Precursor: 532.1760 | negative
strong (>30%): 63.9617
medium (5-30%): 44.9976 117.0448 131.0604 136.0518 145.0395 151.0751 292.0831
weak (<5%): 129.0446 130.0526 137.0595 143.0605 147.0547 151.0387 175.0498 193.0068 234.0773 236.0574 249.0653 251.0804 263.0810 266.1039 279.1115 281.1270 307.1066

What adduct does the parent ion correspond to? [M+HCOO]-. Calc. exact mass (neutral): 487.1777. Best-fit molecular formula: C24H29N3O6S. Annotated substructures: amide, sulfone, methoxy, benzene ring, morpholine, imidazole. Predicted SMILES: COc1cc(CS(=O)(=O)c2nc3ccccc3n2CC(=O)N2CC(C)OC(C)C2)cc(OC)c1. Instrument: Orbitrap ID-X. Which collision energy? NCE 60.
